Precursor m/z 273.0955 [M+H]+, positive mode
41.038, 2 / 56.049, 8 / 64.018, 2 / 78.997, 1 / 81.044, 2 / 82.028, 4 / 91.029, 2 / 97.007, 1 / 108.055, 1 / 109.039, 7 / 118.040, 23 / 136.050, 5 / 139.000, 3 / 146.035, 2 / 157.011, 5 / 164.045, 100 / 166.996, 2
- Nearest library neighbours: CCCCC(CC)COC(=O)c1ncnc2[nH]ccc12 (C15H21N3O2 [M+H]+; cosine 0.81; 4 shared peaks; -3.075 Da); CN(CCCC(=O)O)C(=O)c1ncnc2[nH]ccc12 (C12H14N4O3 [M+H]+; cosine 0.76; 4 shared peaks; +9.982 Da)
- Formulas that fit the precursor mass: C11H11F3N4O (-1.0 ppm), C7H18FN4O2PS (+3.7 ppm), C10H18F2O4S (-4.3 ppm); 16 CHNOPSFCl formulas within 5 ppm
- Proposed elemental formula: C11H11F3N4O
- Substructures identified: amide, imidazole, pyrimidine, trifluoromethyl
- Tentative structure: CCN(CC(F)(F)F)C(=O)c1cn2cccnc2n1
- MS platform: Orbitrap ID-X
- Which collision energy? 60% (normalized)
